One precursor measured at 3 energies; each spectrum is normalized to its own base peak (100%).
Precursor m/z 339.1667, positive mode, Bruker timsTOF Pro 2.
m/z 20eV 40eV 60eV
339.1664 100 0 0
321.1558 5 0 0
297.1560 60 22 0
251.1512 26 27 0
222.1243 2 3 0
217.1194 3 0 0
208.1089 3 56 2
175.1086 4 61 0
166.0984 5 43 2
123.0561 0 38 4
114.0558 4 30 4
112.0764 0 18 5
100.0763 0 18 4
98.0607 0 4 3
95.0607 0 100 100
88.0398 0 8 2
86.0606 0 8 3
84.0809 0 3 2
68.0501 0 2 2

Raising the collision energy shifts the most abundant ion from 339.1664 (C15H23N4O5+) to 95.0607 (C5H7N2+).
{"adduct": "[M+H]+", "fragments": "297.1560 C13H21N4O4+; 251.1512 C12H19N4O2+; 208.1089 C10H14N3O2+; 175.1086 C7H15N2O3+; 166.0984 C8H12N3O+; 123.0561 C6H7N2O+; 114.0558 C5H8NO2+; 112.0764 C6H10NO+", "formula": "C15H22N4O5", "smiles": "n1(CC(=O)N2CCOC(CN(CC(=O)O)C(C)=O)C2)cc(C)cn1", "name": "2-[N-({4-[2-(4-methyl-1H-pyrazol-1-yl)acetyl]morpholin-2-yl}methyl)acetamido]acetic acid"}
